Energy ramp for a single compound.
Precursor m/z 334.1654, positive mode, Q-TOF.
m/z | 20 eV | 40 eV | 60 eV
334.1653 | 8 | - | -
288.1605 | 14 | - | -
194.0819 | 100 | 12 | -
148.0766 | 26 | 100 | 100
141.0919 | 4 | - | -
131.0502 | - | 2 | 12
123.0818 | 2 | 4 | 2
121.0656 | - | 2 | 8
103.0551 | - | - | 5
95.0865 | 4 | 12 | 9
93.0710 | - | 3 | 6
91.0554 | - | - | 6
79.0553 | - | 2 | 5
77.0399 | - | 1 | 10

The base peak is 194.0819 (C10H12NO3+) when the collision energy is low and 148.0766 (C9H10NO+) when it is high.
1. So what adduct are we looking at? [M+H]+
2. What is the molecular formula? C18H23NO5
3. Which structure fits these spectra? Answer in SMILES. O=C(O)C1c2ccccc2OCCN1C(=O)CCC1CCOCC1
